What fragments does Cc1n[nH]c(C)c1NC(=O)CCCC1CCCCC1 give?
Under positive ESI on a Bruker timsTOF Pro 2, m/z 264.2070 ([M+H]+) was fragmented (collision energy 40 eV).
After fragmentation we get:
- 67.0549 | 8 <C5H7+>
- 77.0392 | 7 <C6H5+>
- 79.0548 | 13 <C6H7+>
- 81.0704 | 6 <C6H9+>
- 83.0862 | 3 <C6H11+>
- 91.0548 | 7 <C7H7+>
- 93.0704 | 22 <C7H9+>
- 95.0609 | 100 <C5H7N2+>
- 107.0859 | 14 <C8H11+>
- 109.1017 | 8 <C8H13+>
- 112.0873 | 29 <C5H10N3+>
- 135.1172 | 8 <C10H15+>
- 264.2075 | 15 <C15H26N3O+>
CCS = 180.2
